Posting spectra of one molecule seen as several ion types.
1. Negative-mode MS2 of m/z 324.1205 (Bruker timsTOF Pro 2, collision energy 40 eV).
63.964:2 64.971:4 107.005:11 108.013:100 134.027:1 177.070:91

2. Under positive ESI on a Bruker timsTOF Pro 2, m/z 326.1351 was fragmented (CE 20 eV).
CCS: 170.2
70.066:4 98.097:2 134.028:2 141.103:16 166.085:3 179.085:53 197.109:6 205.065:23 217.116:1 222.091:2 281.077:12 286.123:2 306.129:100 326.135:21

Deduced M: 325.1278 from 324.1205 as [M-H]-; 325.1278 from 326.1351 as [M+H]+.
1. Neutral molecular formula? C12H21F2N3O3S
2. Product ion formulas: from the [M+H]+ precursor, 306.129 C12H21FN3O3S+; 281.077 C10H15F2N2O3S+; 205.065 C7H13N2O3S+; 179.085 C6H15N2O2S+; 141.103 C7H13N2O+
3. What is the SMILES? CCNS(=O)(=O)C1CCN(C(=O)NCC2(C(F)F)CC2)C1
